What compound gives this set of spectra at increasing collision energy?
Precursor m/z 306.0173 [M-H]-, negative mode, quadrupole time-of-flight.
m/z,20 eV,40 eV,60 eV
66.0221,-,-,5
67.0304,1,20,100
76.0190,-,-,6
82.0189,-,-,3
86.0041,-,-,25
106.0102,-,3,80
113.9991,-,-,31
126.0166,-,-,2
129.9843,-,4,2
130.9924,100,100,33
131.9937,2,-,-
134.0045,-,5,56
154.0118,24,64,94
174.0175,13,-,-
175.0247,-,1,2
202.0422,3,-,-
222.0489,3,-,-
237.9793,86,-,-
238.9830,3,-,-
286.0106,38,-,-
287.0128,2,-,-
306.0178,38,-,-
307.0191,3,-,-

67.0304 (C3H3N2-) becomes the base peak at high energy, while 130.9924 (C3H3N2O2S-) holds that role at low energy.
Question: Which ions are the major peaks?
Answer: 286.0106 C10H6F2N3O3S-, 237.9793 C7H3F3NO3S-, 174.0175 C7H3F3NO-, 134.0045 C7HFNO-, 130.9924 C3H3N2O2S-, 86.0041 C6N-, 67.0304 C3H3N2-
Question: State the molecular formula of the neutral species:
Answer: C10H8F3N3O3S
Question: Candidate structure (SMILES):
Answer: O=S(=O)(Nc1cc(C(F)(F)F)ccc1O)c1cn[nH]c1
